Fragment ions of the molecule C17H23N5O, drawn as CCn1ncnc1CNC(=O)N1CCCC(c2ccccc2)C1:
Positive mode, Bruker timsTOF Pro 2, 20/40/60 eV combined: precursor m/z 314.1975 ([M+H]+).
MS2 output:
strong (>30%): 110.0721 153.0780 162.1285
medium (5-30%): 82.0404 91.0549 117.0707 145.1018 170.0975 188.1075 314.1973
weak (<5%): 70.0656 115.0548 125.0466
CCS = 175.2
